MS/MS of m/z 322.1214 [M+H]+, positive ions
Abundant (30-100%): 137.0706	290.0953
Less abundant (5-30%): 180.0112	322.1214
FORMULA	C15H19N3O3S
PRECURSOR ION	C15H20N3O3S+
NEUTRAL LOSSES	CH4O (methanol) to 290.0953
SMILES	c1(C)sc(NC(=O)c2c(C)nn(C)c2C)c(C(=O)OC)c1C
NAME	methyl 4,5-dimethyl-2-{[(1,3,5-trimethyl-1H-pyrazol-4-yl)carbonyl]amino}-3-thiophenecarboxylate
INSTRUMENT	Orbitrap ID-X
COLLISION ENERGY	NCE 20%
